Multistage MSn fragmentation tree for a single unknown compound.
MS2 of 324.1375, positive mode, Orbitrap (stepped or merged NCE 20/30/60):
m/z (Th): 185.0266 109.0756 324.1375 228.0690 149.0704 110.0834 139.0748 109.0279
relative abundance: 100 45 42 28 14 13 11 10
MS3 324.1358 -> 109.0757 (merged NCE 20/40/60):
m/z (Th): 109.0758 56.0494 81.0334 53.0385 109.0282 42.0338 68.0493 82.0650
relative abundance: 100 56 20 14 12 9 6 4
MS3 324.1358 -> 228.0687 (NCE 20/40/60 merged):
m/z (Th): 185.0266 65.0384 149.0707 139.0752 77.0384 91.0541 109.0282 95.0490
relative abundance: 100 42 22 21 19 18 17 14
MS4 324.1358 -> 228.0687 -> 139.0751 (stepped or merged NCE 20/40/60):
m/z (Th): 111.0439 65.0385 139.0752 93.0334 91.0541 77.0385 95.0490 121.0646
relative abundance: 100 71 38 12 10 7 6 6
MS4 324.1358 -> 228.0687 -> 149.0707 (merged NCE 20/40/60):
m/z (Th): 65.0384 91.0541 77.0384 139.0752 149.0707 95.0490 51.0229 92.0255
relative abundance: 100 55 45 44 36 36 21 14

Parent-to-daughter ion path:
C15H22N3O3S+ -(C9H13NO3S)-> C6H9N2+
C15H22N3O3S+ -(C5H8N2)-> C10H14NO3S+
adduct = [M+H]+
formula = C15H21N3O3S
smiles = CCOc1ccc(S(=O)(=O)N(C)Cc2cnn(C)c2C)cc1
name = N-[(1,5-dimethyl-1H-pyrazol-4-yl)methyl]-4-ethoxy-N-methylbenzenesulfonamide
